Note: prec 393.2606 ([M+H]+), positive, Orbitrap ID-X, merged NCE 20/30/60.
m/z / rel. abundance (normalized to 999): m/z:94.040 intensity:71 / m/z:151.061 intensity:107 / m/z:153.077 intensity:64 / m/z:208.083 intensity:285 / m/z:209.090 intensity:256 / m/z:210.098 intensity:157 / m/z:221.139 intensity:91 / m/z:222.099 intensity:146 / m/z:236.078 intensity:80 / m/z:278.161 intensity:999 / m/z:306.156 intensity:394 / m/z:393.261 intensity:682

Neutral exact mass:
392.2536
m/z 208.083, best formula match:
C8H10N5O2+
Neutral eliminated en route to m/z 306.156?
C5H13N
Proposed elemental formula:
C19H32N6O3
Unsaturation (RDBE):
7
Groups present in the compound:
amide; aniline nitrogen; imidazole; pyrimidine
Proposed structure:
CC(C)CCNC(=O)Cn1c(NCCC(C)C)nc2c1c(=O)n(C)c(=O)n2C
